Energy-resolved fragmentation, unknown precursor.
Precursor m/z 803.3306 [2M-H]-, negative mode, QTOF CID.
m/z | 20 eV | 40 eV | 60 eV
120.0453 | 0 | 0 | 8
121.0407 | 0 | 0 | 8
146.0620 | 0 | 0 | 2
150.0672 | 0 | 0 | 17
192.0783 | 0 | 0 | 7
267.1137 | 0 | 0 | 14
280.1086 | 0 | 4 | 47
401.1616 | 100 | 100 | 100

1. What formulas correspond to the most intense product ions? 401.1616 C23H21N4O3-, 280.1086 C16H14N3O2-, 267.1137 C16H15N2O2-, 150.0672 C7H8N3O-
2. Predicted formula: C23H22N4O3
3. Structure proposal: C1Cc2nc[nH]c(=O)c2CN1C(=O)CC(NC(=O)c1ccccc1)c1ccccc1
